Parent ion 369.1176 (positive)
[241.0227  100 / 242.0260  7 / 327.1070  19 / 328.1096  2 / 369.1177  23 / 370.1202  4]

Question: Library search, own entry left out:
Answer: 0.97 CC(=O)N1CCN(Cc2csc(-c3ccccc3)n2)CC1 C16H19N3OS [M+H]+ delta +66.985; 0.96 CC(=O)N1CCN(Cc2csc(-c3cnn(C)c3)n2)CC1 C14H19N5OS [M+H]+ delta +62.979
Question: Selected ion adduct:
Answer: [M+H]+
Question: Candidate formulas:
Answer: C12H25N4O3PS2 (-0.7 ppm), C16H15F3N4O3 (+1.9 ppm), C9H21ClN10S2 (+6.1 ppm); 127 CHNOPSFCl formulas within 10 ppm
Question: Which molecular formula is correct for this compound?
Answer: C16H15F3N4O3
Question: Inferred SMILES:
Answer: CC(=O)N1CCN(C(=O)c2ccc(-c3noc(C(F)(F)F)n3)cc2)CC1
Question: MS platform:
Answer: Bruker timsTOF Pro 2
Question: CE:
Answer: 20 eV
Question: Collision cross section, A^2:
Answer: 190.3
